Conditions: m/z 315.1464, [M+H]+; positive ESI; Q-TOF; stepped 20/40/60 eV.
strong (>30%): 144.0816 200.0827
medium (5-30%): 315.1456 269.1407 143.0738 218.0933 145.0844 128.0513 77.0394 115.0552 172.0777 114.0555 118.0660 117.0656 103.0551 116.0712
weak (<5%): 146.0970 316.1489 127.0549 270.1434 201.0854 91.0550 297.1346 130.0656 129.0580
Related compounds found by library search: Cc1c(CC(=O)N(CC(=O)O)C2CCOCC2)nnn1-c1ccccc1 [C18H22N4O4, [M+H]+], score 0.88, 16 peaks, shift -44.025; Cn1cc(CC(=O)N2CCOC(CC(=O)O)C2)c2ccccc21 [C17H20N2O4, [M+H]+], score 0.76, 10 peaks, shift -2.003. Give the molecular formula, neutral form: C16H18N4O3. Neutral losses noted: CH2O2 (formic acid (or H2O + CO)) to 269.1407. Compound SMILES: Cc1c(CC(=O)N(CC(=O)O)C2CC2)nnn1-c1ccccc1. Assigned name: 2-[N-cyclopropyl-2-(5-methyl-1-phenyl-1H-1,2,3-triazol-4-yl)acetamido]acetic acid.
